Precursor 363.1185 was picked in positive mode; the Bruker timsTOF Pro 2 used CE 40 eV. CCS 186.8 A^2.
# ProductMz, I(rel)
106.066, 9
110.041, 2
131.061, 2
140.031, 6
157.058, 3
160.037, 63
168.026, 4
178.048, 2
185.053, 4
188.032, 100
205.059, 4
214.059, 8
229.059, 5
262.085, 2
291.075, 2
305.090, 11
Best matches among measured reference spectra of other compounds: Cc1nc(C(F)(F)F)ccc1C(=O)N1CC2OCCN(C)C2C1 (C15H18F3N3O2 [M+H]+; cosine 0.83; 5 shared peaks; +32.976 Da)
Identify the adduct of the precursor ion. [M+H]+
Possible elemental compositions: C12H15N10O2P (-1.3 ppm), C26H15FO (+1.5 ppm), C16H13F3N6O (+2.6 ppm), C12H19ClF4N4O2 (-5.6 ppm), C16H19N4O4P (-8.7 ppm); 116 CHNOPSFCl formulas within 10 ppm
What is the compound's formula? C16H13F3N6O
For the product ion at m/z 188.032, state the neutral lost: C8H9N5
Give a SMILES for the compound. n1c(C(F)(F)F)ccc(C(=O)NC(c2ccccc2)c2nnn[nH]2)c1C
